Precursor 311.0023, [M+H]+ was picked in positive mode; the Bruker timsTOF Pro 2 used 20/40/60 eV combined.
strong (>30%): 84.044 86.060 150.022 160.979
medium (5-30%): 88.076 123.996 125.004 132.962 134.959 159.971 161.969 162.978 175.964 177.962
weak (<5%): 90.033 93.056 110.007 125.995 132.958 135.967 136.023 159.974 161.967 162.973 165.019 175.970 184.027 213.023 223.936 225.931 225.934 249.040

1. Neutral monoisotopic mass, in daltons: 309.9946
2. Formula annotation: C10H12Cl2N2O3S
3. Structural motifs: aniline nitrogen; sulfonamide; benzene ring; morpholine; aryl chloride
4. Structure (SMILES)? O=S(=O)(Nc1cc(Cl)cc(Cl)c1)N1CCOCC1
